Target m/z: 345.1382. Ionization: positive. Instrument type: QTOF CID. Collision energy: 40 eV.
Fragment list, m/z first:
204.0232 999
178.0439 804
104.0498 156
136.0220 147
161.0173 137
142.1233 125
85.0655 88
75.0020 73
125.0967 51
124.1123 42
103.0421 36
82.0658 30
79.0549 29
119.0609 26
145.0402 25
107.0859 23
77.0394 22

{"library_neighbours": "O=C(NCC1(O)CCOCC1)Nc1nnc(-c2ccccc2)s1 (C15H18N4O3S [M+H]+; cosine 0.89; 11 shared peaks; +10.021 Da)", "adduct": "[M+H]+", "neutral_mass": "344.1307", "candidate_formulas": "C9H22ClFN8OS (-0.2 ppm), C17H20N4O2S (+0.7 ppm), C14H21FN4O3S (-2.7 ppm), C11H23Cl2FN6O (+4.3 ppm), C16H24O6S (+4.5 ppm); 72 CHNOPSFCl formulas within 10 ppm", "formula": "C17H20N4O2S", "fragments": "204.0232 C9H6N3OS+, 178.0439 C8H8N3S+, 161.0173 C8H5N2S+, 142.1233 C8H16NO+, 104.0498 C7H6N+", "rdbe": "10", "smiles": "O=C(Nc1nnc(-c2ccccc2)s1)NC1(C2CCCCO2)CC1", "name": "3-[1-(oxan-2-yl)cyclopropyl]-1-(5-phenyl-1,3,4-thiadiazol-2-yl)urea"}
